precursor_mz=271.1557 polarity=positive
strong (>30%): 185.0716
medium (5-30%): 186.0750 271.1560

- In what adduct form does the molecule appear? [M+H]+
- Identify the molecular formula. C15H18N4O
- MS2 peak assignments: 185.0716 C11H9N2O+
- DBE: 9
- SMILES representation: c1nn(-c2ccc(C(=O)N3CCC(N)C3)cc2)cc1C
- Identified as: (3R)-1-[4-(4-methyl-1H-pyrazol-1-yl)benzoyl]pyrrolidin-3-amine
- Instrument: Bruker timsTOF Pro 2
- Energy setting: 20 eV
- Collision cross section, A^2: 167.4
